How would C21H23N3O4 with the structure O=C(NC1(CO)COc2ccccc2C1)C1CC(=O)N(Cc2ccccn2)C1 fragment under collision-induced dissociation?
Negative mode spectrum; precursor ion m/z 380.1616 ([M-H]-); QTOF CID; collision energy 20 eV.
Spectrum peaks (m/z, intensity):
strong (>30%): 380.1624 [C21H22N3O4-] 218.0935 [C11H12N3O2-]
medium (5-30%): 350.1512 [C20H20N3O3-] 98.0249 [C4H4NO2-]
weak (<5%): 161.0596 [C10H9O2-]
Collision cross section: 192.9
